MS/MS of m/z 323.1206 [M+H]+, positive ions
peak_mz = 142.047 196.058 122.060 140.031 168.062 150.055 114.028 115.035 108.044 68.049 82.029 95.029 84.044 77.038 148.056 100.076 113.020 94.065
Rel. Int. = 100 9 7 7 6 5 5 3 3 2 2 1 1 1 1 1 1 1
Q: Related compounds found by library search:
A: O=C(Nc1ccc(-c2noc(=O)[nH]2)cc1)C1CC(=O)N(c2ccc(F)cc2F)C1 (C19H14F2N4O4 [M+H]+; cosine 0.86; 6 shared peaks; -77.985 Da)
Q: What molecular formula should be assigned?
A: C16H16F2N2O3
Q: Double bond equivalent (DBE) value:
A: 9
Q: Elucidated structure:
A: C#CC(COC)NC(=O)C1CC(=O)N(c2ccc(F)c(F)c2)C1
Q: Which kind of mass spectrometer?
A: Bruker timsTOF Pro 2
Q: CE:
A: 40 eV
Q: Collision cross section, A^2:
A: 175.2
